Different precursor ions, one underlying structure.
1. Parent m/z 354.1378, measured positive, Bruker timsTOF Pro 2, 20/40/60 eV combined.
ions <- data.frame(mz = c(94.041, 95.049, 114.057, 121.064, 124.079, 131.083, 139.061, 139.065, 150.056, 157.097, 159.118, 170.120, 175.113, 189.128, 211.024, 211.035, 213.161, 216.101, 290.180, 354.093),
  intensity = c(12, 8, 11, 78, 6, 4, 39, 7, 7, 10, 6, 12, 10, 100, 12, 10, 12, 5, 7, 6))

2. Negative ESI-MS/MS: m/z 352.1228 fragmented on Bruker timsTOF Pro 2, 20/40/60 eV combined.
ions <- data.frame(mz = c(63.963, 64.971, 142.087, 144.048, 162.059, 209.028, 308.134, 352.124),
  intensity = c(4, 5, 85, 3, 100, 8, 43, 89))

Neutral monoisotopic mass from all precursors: 353.1305 from 354.1378 as [M+H]+; 353.1301 from 352.1228 as [M-H]-.
So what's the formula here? C17H23NO5S. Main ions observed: from the [M-H]- precursor, 308.134 C16H22NO3S-, 209.028 C10H9O3S-, 162.059 C6H12NO2S-, 142.087 C7H12NO2-, 64.971 HO2S-. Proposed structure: O=C(O)CC1CCCCN1S(=O)(=O)CCc1ccc2c(c1)CCO2.
